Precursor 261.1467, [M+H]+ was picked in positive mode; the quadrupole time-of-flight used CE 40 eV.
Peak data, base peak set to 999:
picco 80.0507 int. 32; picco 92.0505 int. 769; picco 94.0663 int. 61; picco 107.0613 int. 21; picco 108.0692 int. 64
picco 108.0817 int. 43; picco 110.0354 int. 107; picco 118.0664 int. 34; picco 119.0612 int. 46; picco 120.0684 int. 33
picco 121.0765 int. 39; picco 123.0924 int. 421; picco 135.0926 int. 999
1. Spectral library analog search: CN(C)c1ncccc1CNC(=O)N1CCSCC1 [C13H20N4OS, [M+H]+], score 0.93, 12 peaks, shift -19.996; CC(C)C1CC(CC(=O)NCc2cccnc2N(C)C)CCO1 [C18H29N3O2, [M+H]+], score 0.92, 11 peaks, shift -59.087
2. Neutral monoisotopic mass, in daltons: 260.1386
3. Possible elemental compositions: C9H17FN6O2 (-1.1 ppm), C10H21N4O2P (-3.0 ppm), C12H16N6O (+3.3 ppm), C11H21ClN4O (-3.7 ppm), C16H20O3 (-7.0 ppm); 14 CHNOPSFCl formulas within 10 ppm
4. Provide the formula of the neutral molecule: C12H16N6O
5. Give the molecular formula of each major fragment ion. 135.0926 C8H11N2+; 123.0924 C7H11N2+; 110.0354 C4H4N3O+; 108.0692 C6H8N2+; 92.0505 C6H6N+
6. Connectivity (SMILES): CN(C)c1ncccc1CNC(=O)Nc1cn[nH]c1
